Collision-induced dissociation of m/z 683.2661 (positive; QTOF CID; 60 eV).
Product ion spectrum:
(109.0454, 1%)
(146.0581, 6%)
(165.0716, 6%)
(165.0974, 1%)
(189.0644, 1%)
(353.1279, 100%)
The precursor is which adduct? [2M+Na]+
Give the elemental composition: C18H19FN2O3
Formula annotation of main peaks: 165.0716 C10H10FO+, 146.0581 C7H9NNaO+
Structure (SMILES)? O=C(NC1CCCOc2c(F)cccc21)c1noc2c1CCCC2
